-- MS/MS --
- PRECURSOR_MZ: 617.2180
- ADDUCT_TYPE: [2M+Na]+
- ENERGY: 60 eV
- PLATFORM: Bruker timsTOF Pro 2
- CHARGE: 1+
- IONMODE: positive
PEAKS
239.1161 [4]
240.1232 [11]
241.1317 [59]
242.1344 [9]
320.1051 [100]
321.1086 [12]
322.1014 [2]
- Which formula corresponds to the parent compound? C13H19N3O3S
- Name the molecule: 2,2-dimethyl-N-(1-sulfamoyl-2,3-dihydro-1H-indol-6-yl)propanamide
- Enter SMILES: c1(NC(=O)C(C)(C)C)ccc2c(c1)N(S(N)(=O)=O)CC2
